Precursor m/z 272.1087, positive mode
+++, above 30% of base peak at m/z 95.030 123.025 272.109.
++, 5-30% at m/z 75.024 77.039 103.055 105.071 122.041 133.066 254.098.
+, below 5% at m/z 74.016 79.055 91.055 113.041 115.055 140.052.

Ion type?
[M+H]+
Suggest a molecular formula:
C16H14FNO2
Can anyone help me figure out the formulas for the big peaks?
123.025 C7H4FO+, 122.041 C7H5FN+, 95.030 C6H4F+
Q: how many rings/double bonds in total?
10
Functional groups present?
amide; benzene ring; aryl fluoride
Known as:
4-fluoro-N-(3-phenyloxetan-3-yl)benzamide
In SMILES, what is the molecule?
O=C(NC1(c2ccccc2)COC1)c1ccc(F)cc1
Instrument:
Bruker timsTOF Pro 2
Collision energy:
stepped 20/40/60 eV
Collision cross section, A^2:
159.9
